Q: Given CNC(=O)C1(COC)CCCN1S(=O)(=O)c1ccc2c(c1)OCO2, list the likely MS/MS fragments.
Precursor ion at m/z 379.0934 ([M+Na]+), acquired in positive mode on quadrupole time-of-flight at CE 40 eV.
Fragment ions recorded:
{"ions": [[97.1016, 5], [123.0543, 8], [136.0715, 10], [136.0756, 10], [149.0678, 100], [162.0944, 4], [188.0694, 6], [191.0328, 4], [193.0948, 5], [193.1002, 4], [379.0942, 35]]}
Collision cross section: 186.7
